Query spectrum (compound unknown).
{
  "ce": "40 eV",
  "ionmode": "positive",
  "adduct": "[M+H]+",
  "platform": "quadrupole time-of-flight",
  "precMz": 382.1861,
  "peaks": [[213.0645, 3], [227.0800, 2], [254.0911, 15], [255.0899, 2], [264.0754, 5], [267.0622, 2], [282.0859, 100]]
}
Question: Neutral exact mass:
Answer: 381.1776
Question: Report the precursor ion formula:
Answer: C18H23F3N5O+
Question: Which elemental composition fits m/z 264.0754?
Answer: C13H9F3N3+
Question: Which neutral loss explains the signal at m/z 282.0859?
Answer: C5H12N2
Question: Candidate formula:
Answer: C18H22F3N5O
Question: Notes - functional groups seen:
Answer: amide; primary amine; pyridine; pyrrolidine; pyrazole; trifluoromethyl
Question: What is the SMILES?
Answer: C(N)C1CCN(C(=O)c2cnn(-c3ccc(C(F)(F)F)cn3)c2C(C)C)C1
Question: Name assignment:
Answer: 1-{1-[5-(propan-2-yl)-1-[5-(trifluoromethyl)pyridin-2-yl]-1H-pyrazole-4-carbonyl]pyrrolidin-3-yl}methanamine
